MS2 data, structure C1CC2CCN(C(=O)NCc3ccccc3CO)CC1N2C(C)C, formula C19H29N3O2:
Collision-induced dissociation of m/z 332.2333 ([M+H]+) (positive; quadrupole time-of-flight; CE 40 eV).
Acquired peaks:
- Strong (>30%): 153.1032
- Medium (5-30%): 93.0706	97.0405	110.0971	120.0816	126.1286	169.1708	195.1498
- Weak (<5%): 81.0703	84.0813	98.0972	146.0607	314.2224
CCS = 174.7
